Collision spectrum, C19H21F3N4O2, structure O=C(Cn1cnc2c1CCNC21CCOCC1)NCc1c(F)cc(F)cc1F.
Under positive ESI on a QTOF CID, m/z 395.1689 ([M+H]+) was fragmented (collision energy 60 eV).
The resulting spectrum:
| m/z | rel. int. | ion |
|---|---|---|
| 106.0661 | 65 |  |
| 108.0819 | 83 |  |
| 119.0630 | 89 |  |
| 120.0817 | 86 |  |
| 132.0690 | 69 |  |
| 133.0771 | 196 |  |
| 135.0925 | 484 |  |
| 145.0268 | 999 | C7H4F3+ |
| 147.0924 | 340 |  |
| 175.0877 | 97 |  |
| 321.1098 | 116 |  |
| 336.1339 | 493 | C17H17F3N3O+ |
Ion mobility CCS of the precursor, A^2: 194.7
